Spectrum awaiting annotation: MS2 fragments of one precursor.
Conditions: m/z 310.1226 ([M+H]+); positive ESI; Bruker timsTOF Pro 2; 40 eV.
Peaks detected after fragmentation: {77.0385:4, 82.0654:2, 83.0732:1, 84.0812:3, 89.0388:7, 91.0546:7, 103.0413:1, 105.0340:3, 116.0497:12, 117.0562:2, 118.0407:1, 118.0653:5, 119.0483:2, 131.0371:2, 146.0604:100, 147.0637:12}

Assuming [M+H]+, subtracting the adduct gives 310.1226 - 1.0073 = 309.1153 Da for the neutral.
Of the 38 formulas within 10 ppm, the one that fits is C14H19N3O3S (+2.0 ppm, RDBE 7).
Annotated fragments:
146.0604 C9H8NO+, loss of C5H12N2O2S
118.0653 C8H8N+, loss of C6H12N2O3S
116.0497 C8H6N+, loss of C6H14N2O3S
105.0340 C7H5O+, loss of C7H15N3O2S
91.0546 C7H7+, loss of C7H13N3O3S; benzyl/tropylium
89.0388 C7H5+, loss of C7H15N3O3S
77.0385 C6H5+, loss of C8H15N3O3S; phenyl
Substructures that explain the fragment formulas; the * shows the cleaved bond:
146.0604 *Cc1ccc(C#N)c(OC)c1
118.0653 *Cc1ccc(C#N)c(*)c1
116.0497 *Cc1ccc(C#N)c(*)c1
105.0340 *c1ccc(*)c(OC)c1
The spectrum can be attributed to 1-[(4-cyano-3-methoxyphenyl)methyl]piperidine-3-sulfonamide, C14H19N3O3S, COc1cc(CN2CCCC(S(N)(=O)=O)C2)ccc1C#N.
Stereochemistry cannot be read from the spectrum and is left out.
